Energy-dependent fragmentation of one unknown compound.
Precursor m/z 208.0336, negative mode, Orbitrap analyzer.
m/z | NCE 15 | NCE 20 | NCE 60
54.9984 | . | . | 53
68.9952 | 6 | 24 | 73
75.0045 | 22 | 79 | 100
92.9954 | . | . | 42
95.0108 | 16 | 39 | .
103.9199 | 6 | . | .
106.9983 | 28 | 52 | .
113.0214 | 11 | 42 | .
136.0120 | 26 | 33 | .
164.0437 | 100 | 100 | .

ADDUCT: [M-H]-
FORMULA: C6H6F3N3O2
SMILES: C(F)(F)(F)c1c(C(=O)O)nnn1CC
NAME: 1-ethyl-5-(trifluoromethyl)-1H-1,2,3-triazole-4-carboxylic acid
